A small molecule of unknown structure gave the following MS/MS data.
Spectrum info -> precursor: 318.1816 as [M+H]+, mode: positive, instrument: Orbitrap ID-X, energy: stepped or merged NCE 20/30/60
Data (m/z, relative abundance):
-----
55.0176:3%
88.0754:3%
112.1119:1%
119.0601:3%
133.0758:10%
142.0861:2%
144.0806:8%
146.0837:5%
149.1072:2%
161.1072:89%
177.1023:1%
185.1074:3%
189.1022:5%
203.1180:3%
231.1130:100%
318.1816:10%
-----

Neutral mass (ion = [M+H]+): 318.1816 - 1.0073 = 317.1743 Da.
Filtering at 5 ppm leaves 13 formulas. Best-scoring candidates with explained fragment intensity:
C8H25FN7O3P +0.9 ppm, 91%
C10H23N9OS -1.0 ppm, 91%
C17H23N3O3 +1.2 ppm, 100%
C15H25F2N3S +1.9 ppm, 46%
C11H24N7O2P +4.5 ppm, 94%
The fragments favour C17H23N3O3 (+1.2 ppm; RDBE 8).
Can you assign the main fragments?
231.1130 C13H15N2O2+, loss of morpholine (C4H9NO)
189.1022 C11H13N2O+, loss of C6H11NO2
161.1072 C10H13N2+, loss of C7H11NO3
144.0806 C10H10N+, loss of C7H14N2O3
133.0758 C8H9N2+, loss of C9H15NO3
Correct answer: CC1(C)Nc2ccccc2N(CCC(=O)N2CCOCC2)C1=O with formula C17H23N3O3
